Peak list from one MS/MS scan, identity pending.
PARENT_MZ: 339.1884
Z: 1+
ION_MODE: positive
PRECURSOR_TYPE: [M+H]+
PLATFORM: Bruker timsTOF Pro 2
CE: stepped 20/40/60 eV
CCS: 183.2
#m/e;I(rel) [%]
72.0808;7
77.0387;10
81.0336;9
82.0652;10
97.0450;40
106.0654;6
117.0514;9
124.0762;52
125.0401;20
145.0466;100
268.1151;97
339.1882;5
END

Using [M+H]+, the arithmetic 339.1884 - 1.0073 gives 338.1811 Da for M.
35 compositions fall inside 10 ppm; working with C18H24F2N2O2 (+1.6 ppm; RDBE 7).
Interpretation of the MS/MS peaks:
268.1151 C14H16F2NO2+, loss of pyrrolidine (C4H9N)
145.0466 C7H7F2O+, loss of C11H18N2O
125.0401 C7H6FO+, loss of C11H19FN2O
124.0762 C7H10NO+, loss of C11H15F2NO
97.0450 C6H6F+, loss of C12H19FN2O2
Putative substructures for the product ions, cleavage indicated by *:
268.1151 *C(CNC(=O)C1C2CC(F)(F)CC21)c1ccc(C)o1
145.0466 *C(=O)C1C2CC(F)(F)CC21
124.0762 *NCC(*)c1ccc(C)o1
Solution: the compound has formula C18H24F2N2O2 and SMILES C1CCN(C(CNC(=O)C2C3CC(F)(F)CC32)c2ccc(C)o2)C1.
